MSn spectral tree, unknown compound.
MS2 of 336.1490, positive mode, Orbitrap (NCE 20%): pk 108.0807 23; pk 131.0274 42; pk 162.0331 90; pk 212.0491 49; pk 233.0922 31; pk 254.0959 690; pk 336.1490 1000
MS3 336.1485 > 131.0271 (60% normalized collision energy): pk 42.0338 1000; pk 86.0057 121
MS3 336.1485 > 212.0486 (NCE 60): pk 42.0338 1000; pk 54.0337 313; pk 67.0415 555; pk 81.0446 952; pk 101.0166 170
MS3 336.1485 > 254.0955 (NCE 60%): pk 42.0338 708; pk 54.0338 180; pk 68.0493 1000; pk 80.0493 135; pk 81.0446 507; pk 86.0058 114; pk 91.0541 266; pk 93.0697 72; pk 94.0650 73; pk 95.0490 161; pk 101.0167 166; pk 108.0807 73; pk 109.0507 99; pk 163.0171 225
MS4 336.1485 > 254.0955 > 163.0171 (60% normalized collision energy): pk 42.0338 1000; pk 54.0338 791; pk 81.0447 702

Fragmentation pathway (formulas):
C15H22N5O2S+ -(C7H12N2)-> C8H10N3O2S+
C15H22N5O2S+ -(C4H6N2)-> C11H16N3O2S+
{"adduct": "[M+H]+", "formula": "C15H21N5O2S", "smiles": "C1C2CCC(CC1n1cc(C)cn1)N2S(=O)(=O)c1cn(C)cn1"}
